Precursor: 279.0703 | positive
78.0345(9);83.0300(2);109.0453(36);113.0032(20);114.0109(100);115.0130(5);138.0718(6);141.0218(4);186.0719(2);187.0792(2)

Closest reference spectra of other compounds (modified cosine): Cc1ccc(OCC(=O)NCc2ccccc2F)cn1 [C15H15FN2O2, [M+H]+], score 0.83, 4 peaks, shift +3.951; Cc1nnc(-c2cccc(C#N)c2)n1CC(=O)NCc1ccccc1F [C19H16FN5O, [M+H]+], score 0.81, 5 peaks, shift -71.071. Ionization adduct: [M+H]+. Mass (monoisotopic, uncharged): 278.0622. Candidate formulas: C12H11FN4OS (-2.6 ppm), C14H12ClFN2O (+2.9 ppm), C9H17F3O2S2 (+2.9 ppm), C12H17ClFO2P (-3.1 ppm), C7H15FO10 (-6.8 ppm); 42 CHNOPSFCl formulas within 10 ppm. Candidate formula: C14H12ClFN2O. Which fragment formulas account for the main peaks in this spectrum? 141.0218 C6H6ClN2+, 138.0718 C8H9FN+, 114.0109 C5H5ClN+, 109.0453 C7H6F+. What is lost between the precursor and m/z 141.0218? C8H7FO. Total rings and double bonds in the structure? 9. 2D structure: c1ccc(F)cc1CN(C)C(=O)c1ccncc1Cl. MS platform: Bruker timsTOF Pro 2. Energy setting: 40 eV. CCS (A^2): 162.3.
